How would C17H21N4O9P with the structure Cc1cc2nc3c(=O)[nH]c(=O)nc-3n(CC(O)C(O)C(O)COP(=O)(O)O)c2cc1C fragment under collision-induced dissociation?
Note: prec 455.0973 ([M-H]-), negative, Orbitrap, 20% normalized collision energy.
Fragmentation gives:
|m/e|Rel. Int.|
|-----|-----|
|78.9588|326|
|96.9694|1000|
|138.9800|80|
|199.0008|459|
|213.0164|456|
|241.0722|35|
|243.0881|21|
|255.0883|27|
|455.0961|596|
